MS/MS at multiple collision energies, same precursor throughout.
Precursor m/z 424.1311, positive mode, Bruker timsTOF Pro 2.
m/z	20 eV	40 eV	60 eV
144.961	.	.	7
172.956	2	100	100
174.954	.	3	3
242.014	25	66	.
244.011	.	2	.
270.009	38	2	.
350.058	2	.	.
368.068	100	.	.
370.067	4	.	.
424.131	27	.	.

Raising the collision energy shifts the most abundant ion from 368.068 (C15H16Cl2N5O2+) to 172.956 (C7H3Cl2O+).
1. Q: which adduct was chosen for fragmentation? [M+H]+
2. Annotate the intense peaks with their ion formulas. 368.068 C15H16Cl2N5O2+, 270.009 C12H10Cl2NO2+, 242.014 C11H10Cl2NO+, 172.956 C7H3Cl2O+
3. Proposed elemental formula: C19H23Cl2N5O2
4. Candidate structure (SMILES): CC(C)(C)n1ncnc1CNC(=O)C1CCCN1C(=O)c1cc(Cl)ccc1Cl
